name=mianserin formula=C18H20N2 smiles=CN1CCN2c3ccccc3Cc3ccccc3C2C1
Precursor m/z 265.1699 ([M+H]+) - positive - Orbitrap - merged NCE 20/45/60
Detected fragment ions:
mz = np.array([42.034, 58.065, 70.065, 91.054, 105.070, 106.065, 115.054, 117.070, 118.065, 120.081, 130.065, 144.081, 146.096, 158.097, 161.107, 193.089, 208.113, 222.128, 263.155, 265.171])
height = np.array([2, 43, 9, 9, 2, 2, 3, 3, 7, 4, 2, 3, 4, 2, 3, 6, 22, 3, 4, 100])
ann = ["C2H4N+", "C3H8N+", "C4H8N+", "C7H7+", "C8H9+", "C7H8N+", "C9H7+", "C9H9+", "C8H8N+", "C8H10N+", "C9H8N+", "C10H10N+", "C10H12N+", "C11H12N+", "C10H13N2+", "C14H11N+", "C15H14N+", "C16H16N+", "", "C18H21N2+"]
